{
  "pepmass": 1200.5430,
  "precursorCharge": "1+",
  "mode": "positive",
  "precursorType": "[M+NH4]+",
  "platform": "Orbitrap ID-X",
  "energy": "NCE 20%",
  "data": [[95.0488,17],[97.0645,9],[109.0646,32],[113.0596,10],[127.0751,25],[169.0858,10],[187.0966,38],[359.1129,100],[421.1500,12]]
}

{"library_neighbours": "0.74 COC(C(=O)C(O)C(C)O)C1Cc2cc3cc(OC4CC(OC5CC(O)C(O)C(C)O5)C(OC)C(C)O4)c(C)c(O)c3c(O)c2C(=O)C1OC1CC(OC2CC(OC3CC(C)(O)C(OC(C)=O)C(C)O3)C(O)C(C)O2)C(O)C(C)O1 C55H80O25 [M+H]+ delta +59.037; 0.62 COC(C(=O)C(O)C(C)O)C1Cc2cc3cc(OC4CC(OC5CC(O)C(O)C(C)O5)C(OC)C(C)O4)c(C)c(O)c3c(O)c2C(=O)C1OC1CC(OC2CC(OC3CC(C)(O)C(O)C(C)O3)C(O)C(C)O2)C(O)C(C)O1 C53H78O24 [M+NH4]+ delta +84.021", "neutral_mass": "1182.5094", "formula": "C57H82O26", "rdbe": "17", "name": "chromomycin a3", "smiles": "COC(C(=O)C(O)C(C)O)C1Cc2cc3cc(OC4CC(OC5CC(O)C(OC)C(C)O5)C(OC(C)=O)C(C)O4)c(C)c(O)c3c(O)c2C(=O)C1OC1CC(OC2CC(OC3CC(C)(O)C(OC(C)=O)C(C)O3)C(O)C(C)O2)C(O)C(C)O1"}
